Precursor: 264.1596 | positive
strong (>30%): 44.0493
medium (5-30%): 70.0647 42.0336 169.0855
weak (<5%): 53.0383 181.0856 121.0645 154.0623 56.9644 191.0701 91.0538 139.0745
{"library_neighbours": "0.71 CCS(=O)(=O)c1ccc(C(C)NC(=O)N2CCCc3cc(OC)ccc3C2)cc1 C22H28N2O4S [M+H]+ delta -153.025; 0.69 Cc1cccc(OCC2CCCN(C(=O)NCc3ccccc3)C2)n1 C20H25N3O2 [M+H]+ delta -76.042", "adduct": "[M+H-H2O]+", "formula": "C15H23NO4", "fragments": "169.0855 C9H13O3+; 70.0647 C4H8N+; 44.0493 C2H6N+; 42.0336 C2H4N+", "rdbe": "5", "smiles": "COc1cc(OC)cc(OC)c1C1CCN(C)CC1O", "instrument": "Orbitrap ID-X", "collision_energy": "60% (normalized)"}
